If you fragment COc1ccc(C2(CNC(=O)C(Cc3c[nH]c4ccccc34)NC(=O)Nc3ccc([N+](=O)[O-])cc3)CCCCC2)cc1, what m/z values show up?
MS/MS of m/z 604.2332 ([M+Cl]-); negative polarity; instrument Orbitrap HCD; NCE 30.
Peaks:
- s 30-100%: 137.0355 [C6H5N2O2-]	301.1545	430.2119
- w 0-5%: 333.1447
